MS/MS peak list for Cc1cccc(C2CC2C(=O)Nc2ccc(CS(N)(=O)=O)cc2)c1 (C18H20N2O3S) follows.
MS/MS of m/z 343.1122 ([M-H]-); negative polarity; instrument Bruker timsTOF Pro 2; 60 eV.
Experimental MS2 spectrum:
strong (>30%): 78.9735 [HNO2S-] 79.9816 [H2NO2S-]
medium (5-30%): 63.9622 [O2S-]
weak (<5%): 61.9701 [NOS-] 77.9652 [NO2S-] 119.0611
